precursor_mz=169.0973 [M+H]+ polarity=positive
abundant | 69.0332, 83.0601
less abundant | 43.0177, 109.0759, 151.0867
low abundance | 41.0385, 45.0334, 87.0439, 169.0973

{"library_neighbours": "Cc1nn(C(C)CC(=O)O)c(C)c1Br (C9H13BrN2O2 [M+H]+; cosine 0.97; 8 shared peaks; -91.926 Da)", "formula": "C8H12N2O2", "precursor_ion": "C8H13N2O2+", "smiles": "Cc1ccn(CC(C)C(=O)O)n1", "instrument": "Orbitrap ID-X", "collision_energy": "30% (normalized)"}
